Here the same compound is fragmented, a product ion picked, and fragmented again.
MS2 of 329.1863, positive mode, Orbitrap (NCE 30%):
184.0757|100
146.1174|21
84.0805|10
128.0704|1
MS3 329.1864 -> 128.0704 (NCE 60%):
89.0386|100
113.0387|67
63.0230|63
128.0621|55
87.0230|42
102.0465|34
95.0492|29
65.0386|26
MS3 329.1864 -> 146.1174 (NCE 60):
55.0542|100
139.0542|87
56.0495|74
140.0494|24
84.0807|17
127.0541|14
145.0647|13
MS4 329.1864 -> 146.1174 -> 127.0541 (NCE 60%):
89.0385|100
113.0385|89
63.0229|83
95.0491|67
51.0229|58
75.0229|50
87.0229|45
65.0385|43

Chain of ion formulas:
C19H25N2O3+ -(C13H15NO)-> C6H10NO2+
C19H25N2O3+ -(C12H9NO)-> C7H16NO2+
Which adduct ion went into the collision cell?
[M+H]+
Elemental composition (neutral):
C19H24N2O3
Which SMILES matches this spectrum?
O=C(c1c[nH]cc1Cc1ccccc1)N1CCC(OCCO)CC1
